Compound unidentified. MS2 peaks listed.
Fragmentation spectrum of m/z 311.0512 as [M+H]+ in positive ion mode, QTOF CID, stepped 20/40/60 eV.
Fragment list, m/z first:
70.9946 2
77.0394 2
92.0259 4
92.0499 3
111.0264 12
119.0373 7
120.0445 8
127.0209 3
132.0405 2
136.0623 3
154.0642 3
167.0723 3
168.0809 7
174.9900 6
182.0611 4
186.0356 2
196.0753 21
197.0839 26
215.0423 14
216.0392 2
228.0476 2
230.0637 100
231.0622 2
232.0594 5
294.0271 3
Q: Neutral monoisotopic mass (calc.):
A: 310.0446
Q: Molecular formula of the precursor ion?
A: C13H15N2O3S2+
Q: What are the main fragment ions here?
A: 120.0445 C7H6NO+; 119.0373 C7H5NO+; 111.0264 C6H7S+
Q: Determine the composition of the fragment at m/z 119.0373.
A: C7H5NO+
Q: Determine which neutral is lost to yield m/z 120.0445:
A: C6H9NO2S2
Q: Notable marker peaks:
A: 77.0394 = phenyl
Q: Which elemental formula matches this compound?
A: C13H14N2O3S2
Q: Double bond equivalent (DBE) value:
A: 8
Q: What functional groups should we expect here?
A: amide, aniline nitrogen, sulfonamide, benzene ring, thiophene
Q: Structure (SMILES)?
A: NC(=O)c1ccccc1NS(=O)(=O)c1cc(C)sc1C
